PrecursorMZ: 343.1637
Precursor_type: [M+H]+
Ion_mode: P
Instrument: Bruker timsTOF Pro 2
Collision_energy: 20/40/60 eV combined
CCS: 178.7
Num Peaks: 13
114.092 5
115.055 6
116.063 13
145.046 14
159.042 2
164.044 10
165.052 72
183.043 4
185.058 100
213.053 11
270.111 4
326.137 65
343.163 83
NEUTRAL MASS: 342.1555
FORMULA: C17H21F3N2O2
SMILES: C1COC(CN)CN(C(=O)C2(c3ccc(C(F)(F)F)cc3)CC2)C1
NAME: 1-(4-{1-[4-(trifluoromethyl)phenyl]cyclopropanecarbonyl}-1,4-oxazepan-2-yl)methanamine
